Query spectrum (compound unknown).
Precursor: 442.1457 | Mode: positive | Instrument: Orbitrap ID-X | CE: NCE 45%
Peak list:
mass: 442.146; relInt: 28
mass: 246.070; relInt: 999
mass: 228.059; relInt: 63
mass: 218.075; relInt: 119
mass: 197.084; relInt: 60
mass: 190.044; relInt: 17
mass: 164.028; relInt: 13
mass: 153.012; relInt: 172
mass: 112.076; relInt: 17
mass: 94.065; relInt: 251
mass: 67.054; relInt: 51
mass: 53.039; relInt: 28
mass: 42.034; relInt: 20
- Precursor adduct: [M+H]+
- Chemical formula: C22H24ClN5OS
- Which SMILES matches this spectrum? O=C(C1CCCN(c2nc3cccnc3s2)C1)N1CCN(c2cccc(Cl)c2)CC1
- Molecule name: 1-(3-CHLOROPHENYL)-4-(1-{[1,3]THIAZOLO[5,4-B]PYRIDIN-2-YL}PIPERIDINE-3-CARBONYL)PIPERAZINE
